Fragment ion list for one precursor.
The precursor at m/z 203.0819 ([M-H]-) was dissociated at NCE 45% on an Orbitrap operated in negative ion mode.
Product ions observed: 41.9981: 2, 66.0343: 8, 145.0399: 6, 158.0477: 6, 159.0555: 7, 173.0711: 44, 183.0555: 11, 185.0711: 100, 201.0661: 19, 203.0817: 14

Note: [M-H]- assumed; M = 203.0819 + 1.0073 = 204.0892 Da.
At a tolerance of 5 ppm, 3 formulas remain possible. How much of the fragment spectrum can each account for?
C6H13ClN6 +0.8 ppm, 4%
C6H12F4N2O +2.9 ppm, 0%
C11H12N2O2 -3.4 ppm, 95%
Note: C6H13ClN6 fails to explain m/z 185.0711, but C11H12N2O2 accounts for it as C11H9N2O-.
Selected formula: C11H12N2O2 (error -3.4 ppm, RDBE 7).
Taking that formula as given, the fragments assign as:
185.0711 C11H9N2O-, loss of water (H2O)
173.0711 C10H9N2O-, loss of formaldehyde (CH2O)
159.0555 C9H7N2O-, loss of C2H4O
158.0477 C9H6N2O-, loss of C2H5O
145.0399 C8H5N2O-, loss of C3H6O
How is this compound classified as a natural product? Alkaloids; Anthranilic acid alkaloids
It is Pegamine, C11H12N2O2; SMILES string Oc1nc(CCCO)nc2ccccc12.
